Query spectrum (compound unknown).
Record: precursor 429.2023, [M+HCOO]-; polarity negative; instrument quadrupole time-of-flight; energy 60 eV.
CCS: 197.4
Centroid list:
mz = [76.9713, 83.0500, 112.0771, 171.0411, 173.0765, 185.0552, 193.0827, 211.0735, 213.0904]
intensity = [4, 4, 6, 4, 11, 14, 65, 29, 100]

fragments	213.0904 C12H12F3-; 211.0735 C12H10F3-; 193.0827 C12H11F2-
formula	C20H27F3N2O2
rdbe	7
smiles	O=C(NCC1(c2cccc(C(F)(F)F)c2)CCCC1)N1CCCC(CO)C1
name	3-(hydroxymethyl)-N-({1-[3-(trifluoromethyl)phenyl]cyclopentyl}methyl)piperidine-1-carboxamide
